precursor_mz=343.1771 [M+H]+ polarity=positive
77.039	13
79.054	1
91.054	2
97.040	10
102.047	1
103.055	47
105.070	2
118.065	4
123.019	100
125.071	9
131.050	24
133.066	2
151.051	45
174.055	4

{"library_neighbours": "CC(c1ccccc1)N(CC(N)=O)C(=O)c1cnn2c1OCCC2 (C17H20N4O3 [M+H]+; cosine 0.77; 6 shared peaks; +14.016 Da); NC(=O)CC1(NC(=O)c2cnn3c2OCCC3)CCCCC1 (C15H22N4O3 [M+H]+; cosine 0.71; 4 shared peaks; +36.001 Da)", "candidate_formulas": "C18H22N4O3 (+1.8 ppm), C15H26ClF3N2O (+3.6 ppm), C11H19FN10O2 (+6.4 ppm), C15H32ClO4P (-8.3 ppm), C18H27FO3S (+9.7 ppm); 48 CHNOPSFCl formulas within 10 ppm", "formula": "C18H22N4O3", "fragments": "151.051 C7H7N2O2+, 131.050 C9H7O+, 123.019 C5H3N2O2+, 103.055 C8H7+, 77.039 C6H5+", "groups": "amide, benzene ring, pyrazole", "smiles": "CN(C)C(=O)c1cccc(CCNC(=O)c2cnn3c2OCCC3)c1", "instrument": "Bruker timsTOF Pro 2", "collision_energy": "60 eV", "ccs": "177.8"}
